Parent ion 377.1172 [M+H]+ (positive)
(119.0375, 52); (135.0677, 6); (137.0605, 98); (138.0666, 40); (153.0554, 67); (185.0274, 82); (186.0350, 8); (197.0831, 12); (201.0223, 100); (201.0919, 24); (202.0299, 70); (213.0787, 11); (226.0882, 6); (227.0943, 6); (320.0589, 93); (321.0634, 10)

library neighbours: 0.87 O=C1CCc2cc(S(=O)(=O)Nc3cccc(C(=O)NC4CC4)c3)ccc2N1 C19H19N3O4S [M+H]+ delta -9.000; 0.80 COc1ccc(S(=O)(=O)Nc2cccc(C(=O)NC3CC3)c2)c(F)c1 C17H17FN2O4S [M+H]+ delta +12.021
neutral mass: 376.1093
formula: C18H20N2O5S
smiles: COc1ccc(S(=O)(=O)Nc2cccc(C(=O)NC3CC3)c2)cc1OC
instrument: Bruker timsTOF Pro 2
collision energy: 40 eV
ccs: 201.6
